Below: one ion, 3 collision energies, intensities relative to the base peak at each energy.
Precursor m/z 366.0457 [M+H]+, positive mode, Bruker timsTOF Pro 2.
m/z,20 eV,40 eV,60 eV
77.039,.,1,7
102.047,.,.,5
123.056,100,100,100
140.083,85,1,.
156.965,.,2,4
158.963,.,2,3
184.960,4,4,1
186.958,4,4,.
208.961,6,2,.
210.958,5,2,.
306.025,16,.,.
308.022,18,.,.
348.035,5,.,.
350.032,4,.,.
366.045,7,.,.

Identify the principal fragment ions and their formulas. 306.025 C13H13BrN3O+; 140.083 C6H10N3O+; 123.056 C6H7N2O+
Formula: C15H16BrN3O3
SMILES: Cc1cc(C(=O)NC(CC(=O)O)c2cccc(Br)c2)nn1C
